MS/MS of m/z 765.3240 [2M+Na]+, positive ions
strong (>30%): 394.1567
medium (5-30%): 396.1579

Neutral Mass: 371.1667
Formula: C20H25N3O2S
Instrument: Bruker timsTOF Pro 2
Collision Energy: 40 eV
Ccs: 271.1
